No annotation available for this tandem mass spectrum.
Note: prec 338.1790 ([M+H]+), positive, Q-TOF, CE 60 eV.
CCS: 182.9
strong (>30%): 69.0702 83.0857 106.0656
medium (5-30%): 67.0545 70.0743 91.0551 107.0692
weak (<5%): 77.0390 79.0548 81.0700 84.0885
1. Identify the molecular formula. C18H27NO3S
2. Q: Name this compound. N-[2-(methanesulfonylmethyl)phenyl]-3,3,5-trimethylcyclohexane-1-carboxamide
3. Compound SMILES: CC1CC(C(=O)Nc2ccccc2CS(C)(=O)=O)CC(C)(C)C1
